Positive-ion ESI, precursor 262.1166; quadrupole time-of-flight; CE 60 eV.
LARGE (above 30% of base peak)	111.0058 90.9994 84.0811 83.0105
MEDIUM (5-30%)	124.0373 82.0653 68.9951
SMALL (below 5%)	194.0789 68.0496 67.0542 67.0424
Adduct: [M+H]+
Neutral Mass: 261.1089
Precursor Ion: C11H15F3N3O+
Fragments: 124.0373 C4H5F3N+; 111.0058 C3H2F3O+; 90.9994 C3HF2O+; 84.0811 C5H10N+; 83.0105 C2H2F3+; 82.0653 C5H8N+; 68.9951 CF3+; 67.0542 C5H7+
Formula: C11H14F3N3O
Rdbe: 5
Groups: amide, pyrrolidine, pyrazole, trifluoromethyl
Smiles: O=C(CC(F)(F)F)N1CCCC1Cn1cccn1
